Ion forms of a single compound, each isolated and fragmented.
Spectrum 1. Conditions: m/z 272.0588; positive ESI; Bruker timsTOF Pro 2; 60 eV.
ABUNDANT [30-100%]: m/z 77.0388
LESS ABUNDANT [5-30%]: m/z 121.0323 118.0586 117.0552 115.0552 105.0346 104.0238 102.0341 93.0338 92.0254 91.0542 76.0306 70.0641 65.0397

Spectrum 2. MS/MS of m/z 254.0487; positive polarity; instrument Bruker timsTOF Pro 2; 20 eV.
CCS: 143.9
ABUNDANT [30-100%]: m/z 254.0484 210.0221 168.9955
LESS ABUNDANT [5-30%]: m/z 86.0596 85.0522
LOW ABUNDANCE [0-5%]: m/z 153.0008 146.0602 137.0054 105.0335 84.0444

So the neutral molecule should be 271.0515 from 272.0588 as [M+H]+, 271.0520 from 254.0487 as [M+H-H2O]+.
- Deduce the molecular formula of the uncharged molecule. C11H13NO5S
- Which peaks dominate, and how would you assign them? from the [M+H]+ precursor, 105.0346 C7H5O+; 93.0338 C6H5O+; 92.0254 C6H4O+; 77.0388 C6H5+; 76.0306 C6H4+
- Structural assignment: O=C(O)c1ccccc1S(=O)(=O)N1CCOCC1
